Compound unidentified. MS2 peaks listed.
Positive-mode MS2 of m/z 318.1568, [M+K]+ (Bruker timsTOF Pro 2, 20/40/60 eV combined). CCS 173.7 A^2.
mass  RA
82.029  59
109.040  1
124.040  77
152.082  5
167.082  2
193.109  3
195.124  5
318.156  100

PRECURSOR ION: C15H25KN3O2+
FORMULA: C15H25N3O2
SMILES: c1(C)nn(CC)c(C)c1CNC(=O)C(C)(O)C1CCC1
